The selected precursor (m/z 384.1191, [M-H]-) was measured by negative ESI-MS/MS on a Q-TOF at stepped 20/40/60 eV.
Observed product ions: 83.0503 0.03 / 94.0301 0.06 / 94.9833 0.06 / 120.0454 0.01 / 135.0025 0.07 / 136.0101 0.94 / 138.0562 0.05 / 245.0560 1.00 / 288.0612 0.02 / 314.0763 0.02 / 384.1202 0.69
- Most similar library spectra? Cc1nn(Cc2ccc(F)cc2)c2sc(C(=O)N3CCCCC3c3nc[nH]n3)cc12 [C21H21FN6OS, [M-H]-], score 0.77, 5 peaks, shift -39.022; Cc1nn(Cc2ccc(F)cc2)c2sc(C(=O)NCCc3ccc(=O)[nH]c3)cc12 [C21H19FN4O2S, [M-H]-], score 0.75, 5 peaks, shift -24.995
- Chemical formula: C20H20FN3O2S
- Give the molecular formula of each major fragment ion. 245.0560 C13H10FN2S-; 136.0101 C6H4N2S-; 135.0025 C6H3N2S-
- Output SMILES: Fc1ccc(Cn2nc(C)c3cc(C(=O)NC4CC45CC(O)C5)sc32)cc1
